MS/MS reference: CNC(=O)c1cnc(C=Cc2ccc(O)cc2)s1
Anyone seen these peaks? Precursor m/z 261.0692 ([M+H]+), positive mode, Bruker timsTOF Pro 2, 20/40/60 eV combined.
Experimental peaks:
strong, over 30%: 261.070 [C13H13N2O2S+] 204.048 [C11H10NOS+] | medium, 5 to 30%: 230.027 [C12H8NO2S+] 202.033 [C11H8NOS+] 189.025 186.038 [C11H8NS+] 176.053 [C10H10NS+] 174.038 [C10H8NS+] 98.007 91.055 [C7H7+] 86.006 [C3H4NS+] | weak, up to 5%: 131.050 128.050 119.050 [C8H7O+] 118.066 115.055
